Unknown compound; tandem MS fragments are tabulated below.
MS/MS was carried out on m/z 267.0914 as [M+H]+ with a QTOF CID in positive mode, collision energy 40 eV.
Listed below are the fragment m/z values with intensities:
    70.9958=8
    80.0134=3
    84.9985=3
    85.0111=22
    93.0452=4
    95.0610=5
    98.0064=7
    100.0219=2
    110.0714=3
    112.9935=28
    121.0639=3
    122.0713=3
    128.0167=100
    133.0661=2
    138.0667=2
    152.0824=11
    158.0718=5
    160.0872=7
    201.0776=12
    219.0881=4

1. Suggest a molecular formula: C11H14N4O2S
2. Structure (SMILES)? COc1cc(CN(C)c2nccc(CO)n2)sn1
